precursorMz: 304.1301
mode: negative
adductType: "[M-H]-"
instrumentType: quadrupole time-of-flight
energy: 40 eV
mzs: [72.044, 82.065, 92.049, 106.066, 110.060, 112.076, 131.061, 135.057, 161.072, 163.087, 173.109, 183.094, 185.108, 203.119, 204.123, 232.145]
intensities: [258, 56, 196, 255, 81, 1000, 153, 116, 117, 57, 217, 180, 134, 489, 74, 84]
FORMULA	C15H19N3O4
GROUPS	carboxylic acid, amide, pyridine, piperidine
SMILES	CNC(=O)C1CCC(C(=O)O)N(C(=O)c2ncccc2C)C1
